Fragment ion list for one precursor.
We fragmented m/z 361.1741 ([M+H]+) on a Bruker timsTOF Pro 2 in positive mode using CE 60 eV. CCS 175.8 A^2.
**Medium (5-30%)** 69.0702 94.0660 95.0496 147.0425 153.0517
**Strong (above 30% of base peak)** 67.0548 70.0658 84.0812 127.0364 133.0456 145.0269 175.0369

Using [M+H]+, the arithmetic 361.1741 - 1.0073 gives 360.1668 Da for M.
formula_candidates=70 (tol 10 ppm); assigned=C17H23F3N2O3; error=+2.1 ppm; rdbe=6
MS2 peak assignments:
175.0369 C8H6F3O+, loss of C9H18N2O2
147.0425 C7H6F3+, loss of C10H18N2O3
145.0269 C7H4F3+, loss of C10H20N2O3
95.0496 C6H7O+, loss of C11H17F3N2O2
84.0812 C5H10N+, loss of C12H14F3NO3
70.0658 C4H8N+, loss of C13H16F3NO3
69.0702 C5H9+, loss of C12H15F3N2O3
67.0548 C5H7+, loss of C12H17F3N2O3
Pieces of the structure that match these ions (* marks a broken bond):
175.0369 *COc1ccc(C(F)(F)F)cc1
147.0425 *c1ccc(C(F)(F)F)cc1
145.0269 *c1ccc(C(F)(F)F)cc1
95.0496 *C(=O)C1CCCC1*
Solution: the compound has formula C17H23F3N2O3 and SMILES c1cc(OCC(O)CN(C)C(=O)C2CCCC2N)ccc1C(F)(F)F.
